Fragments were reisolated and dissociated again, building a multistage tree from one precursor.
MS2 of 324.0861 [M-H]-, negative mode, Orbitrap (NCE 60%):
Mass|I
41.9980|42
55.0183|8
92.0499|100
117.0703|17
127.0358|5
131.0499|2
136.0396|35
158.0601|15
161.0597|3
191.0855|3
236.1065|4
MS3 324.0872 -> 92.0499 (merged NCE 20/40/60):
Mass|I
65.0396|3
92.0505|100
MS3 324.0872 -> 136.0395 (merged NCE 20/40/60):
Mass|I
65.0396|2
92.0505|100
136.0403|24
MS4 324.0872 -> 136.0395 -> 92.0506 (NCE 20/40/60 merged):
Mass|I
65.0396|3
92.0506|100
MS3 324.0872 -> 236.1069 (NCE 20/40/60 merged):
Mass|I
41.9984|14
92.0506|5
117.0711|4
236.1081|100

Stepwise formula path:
C18H14NO5- -(C12H8O5)-> C6H6N-
C18H14NO5- -(C11H8O3)-> C7H6NO2- -(CO2)-> C6H6N-
C18H14NO5- -(C2O4)-> C16H14NO-
{"formula": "C18H15NO5", "smiles": "C1c2ccccc2C(=O)OC1(C)C(=O)Nc1ccccc1C(=O)O"}
